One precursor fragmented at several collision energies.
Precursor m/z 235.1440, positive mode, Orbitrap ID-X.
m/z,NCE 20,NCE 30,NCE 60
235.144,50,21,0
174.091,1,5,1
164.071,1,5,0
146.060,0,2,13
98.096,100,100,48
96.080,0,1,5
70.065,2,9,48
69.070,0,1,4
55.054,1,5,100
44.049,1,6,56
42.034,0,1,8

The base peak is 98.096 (C6H12N+) when the collision energy is low and 55.054 (C4H7+) when it is high.
adduct	[M+H]+
formula	C13H18N2O2
smiles	CN1CCC(Nc2ccccc2C(=O)O)CC1
name	2-[(1-methylpiperidin-4-yl)amino]benzoic acid
